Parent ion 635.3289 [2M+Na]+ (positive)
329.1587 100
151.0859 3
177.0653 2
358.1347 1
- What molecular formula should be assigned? C15H22N4O3
- Translate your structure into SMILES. CCOc1ncccc1CNC(=O)NC1CCCCNC1=O
- Best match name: 3-[(2-ethoxypyridin-3-yl)methyl]-1-(2-oxoazepan-3-yl)urea
- MS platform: Bruker timsTOF Pro 2
- Which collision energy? stepped 20/40/60 eV
- Collision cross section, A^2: 245.4
